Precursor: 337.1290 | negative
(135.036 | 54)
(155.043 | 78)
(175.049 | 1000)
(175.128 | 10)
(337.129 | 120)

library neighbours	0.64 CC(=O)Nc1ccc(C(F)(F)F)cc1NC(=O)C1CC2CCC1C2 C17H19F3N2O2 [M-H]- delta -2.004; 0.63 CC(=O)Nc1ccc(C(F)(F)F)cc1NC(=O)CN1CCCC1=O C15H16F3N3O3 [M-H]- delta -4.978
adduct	[M-H]-
formula	C16H17F3N4O
precursor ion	C16H16F3N4O-
name	3-[5-methyl-6-(trifluoromethyl)pyridin-3-yl]-1-[2-(2-methylpyridin-3-yl)ethyl]urea
smiles	Cc1cc(NC(=O)NCCc2cccnc2C)cnc1C(F)(F)F
instrument	Bruker timsTOF Pro 2
collision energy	20 eV
ccs	181.4
